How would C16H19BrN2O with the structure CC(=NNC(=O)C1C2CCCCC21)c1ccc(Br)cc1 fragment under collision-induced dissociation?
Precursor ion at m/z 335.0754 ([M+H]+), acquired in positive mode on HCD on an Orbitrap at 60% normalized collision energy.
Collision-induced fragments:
strong (>30%): 168.9649 172.9598 182.9555 195.9758 [C8H7BrN+]
medium (5-30%): 55.0179 67.0542 [C5H7+] 79.0542 [C6H7+] 94.0413 [C6H6O+] 95.0855 [C7H11+] 123.0804 [C8H11O+] 213.0025 [C8H10BrN2+] 238.9818 [C9H8BrN2O+]
